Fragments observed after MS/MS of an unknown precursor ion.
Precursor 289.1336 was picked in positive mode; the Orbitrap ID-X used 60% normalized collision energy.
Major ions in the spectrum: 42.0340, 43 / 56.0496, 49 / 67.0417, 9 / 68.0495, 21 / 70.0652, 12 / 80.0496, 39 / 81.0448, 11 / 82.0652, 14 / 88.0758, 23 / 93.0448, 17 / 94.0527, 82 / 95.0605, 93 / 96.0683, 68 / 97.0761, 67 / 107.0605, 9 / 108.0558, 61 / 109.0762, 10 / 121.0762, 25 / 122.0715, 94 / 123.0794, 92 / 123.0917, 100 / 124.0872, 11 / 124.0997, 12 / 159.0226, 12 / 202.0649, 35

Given [M+H]+, one obtains M = 289.1336 - 1.0073 = 288.1263 Da.
Accurate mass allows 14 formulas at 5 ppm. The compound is C11H20N4O3S (+2.5 ppm, 4 rings plus double bonds).
Main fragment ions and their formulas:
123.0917 C7H11N2+, loss of C4H10N2O3S
122.0715 C6H8N3+, loss of C5H13NO3S
97.0761 C5H9N2+, loss of C6H12N2O3S
96.0683 C5H8N2+, loss of C6H13N2O3S
95.0605 C5H7N2+, loss of C6H14N2O3S
94.0527 C5H6N2+, loss of C6H15N2O3S
56.0496 C3H6N+, loss of C8H15N3O3S
Product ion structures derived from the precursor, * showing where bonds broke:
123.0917 *C(C)c1cn(C)nc1C
97.0761 *c1cn(C)nc1C
96.0683 *c1cn(C)nc1C
95.0605 *c1cn(C)nc1C
Identified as Cc1nn(C)cc1C(C)NS(=O)(=O)N1CCOCC1 (molecular formula C11H20N4O3S).
